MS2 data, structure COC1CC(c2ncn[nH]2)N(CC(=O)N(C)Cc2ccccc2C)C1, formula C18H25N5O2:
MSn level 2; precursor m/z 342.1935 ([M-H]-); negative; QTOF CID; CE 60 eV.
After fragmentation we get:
| m/z | rel. int. | ion |
|---|---|---|
| 66.0326 | 8 | C4H4N- |
| 81.0318 | 45 |  |
| 94.0286 | 41 | C5H4NO- |
| 94.0407 | 61 | C4H4N3- |
| 107.0495 | 7 |  |
| 116.0552 | 7 |  |
| 117.0480 | 7 |  |
| 118.0402 | 36 | C6H4N3- |
| 120.0562 | 100 | C6H6N3- |
| 121.0529 | 10 |  |
| 122.0350 | 60 | C5H4N3O- |
| 122.0718 | 12 | C6H8N3- |
| 133.0517 | 12 | C6H5N4- |
| 145.0514 | 95 | C7H5N4- |
| 147.0675 | 19 | C7H7N4- |
